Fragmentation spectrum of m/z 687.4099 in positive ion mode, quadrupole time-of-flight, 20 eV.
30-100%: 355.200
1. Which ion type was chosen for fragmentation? [2M+Na]+
2. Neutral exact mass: 332.2100
3. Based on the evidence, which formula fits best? C19H28N2O3
4. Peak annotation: 355.200 C19H28N2NaO3+
5. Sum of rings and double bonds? 7
